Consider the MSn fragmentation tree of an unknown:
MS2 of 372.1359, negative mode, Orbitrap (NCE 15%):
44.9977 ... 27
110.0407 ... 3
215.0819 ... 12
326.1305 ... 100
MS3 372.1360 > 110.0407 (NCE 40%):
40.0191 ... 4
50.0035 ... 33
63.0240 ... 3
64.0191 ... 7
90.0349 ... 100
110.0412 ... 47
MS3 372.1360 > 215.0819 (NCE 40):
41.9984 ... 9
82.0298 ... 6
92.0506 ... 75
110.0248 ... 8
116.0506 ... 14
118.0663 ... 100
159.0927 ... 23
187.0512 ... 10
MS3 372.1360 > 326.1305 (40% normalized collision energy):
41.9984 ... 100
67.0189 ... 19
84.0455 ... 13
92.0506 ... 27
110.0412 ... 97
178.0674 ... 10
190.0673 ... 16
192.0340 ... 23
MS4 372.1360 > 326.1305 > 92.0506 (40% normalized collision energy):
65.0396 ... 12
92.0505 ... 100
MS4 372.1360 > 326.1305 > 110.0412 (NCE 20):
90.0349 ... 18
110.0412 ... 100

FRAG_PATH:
C19H19FN3O4- -(C13H14N2O4)-> C6H5FN-
C19H19FN3O4- -(C7H8FNO2)-> C12H11N2O2-
C19H19FN3O4- -(CH2O2)-> C18H17FN3O2- -(C12H11FN2O2)-> C6H6N-
C19H19FN3O4- -(CH2O2)-> C18H17FN3O2- -(C12H12N2O2)-> C6H5FN-
Question: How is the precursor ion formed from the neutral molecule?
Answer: [M+HCOO]-
Question: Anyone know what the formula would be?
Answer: C18H18FN3O2
Question: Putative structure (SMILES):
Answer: c1cc(F)cc(NC(=O)NC2CCCN(c3ccccc3)C2=O)c1
